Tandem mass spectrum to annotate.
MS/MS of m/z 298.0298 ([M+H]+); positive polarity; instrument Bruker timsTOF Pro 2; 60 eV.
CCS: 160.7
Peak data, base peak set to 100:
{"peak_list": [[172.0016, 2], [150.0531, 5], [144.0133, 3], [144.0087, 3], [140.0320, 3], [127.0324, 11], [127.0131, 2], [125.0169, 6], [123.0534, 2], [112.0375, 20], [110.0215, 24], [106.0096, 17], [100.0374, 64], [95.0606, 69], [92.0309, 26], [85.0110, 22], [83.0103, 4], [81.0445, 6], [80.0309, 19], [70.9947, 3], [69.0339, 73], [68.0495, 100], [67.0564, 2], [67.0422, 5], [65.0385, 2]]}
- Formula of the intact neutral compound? C9H10F3N3OS2
- Title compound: 2-[(5-cyclopropyl-1,3,4-thiadiazol-2-yl)sulfanyl]-N-(2,2,2-trifluoroethyl)acetamide
- What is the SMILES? O=C(CSc1nnc(C2CC2)s1)NCC(F)(F)F
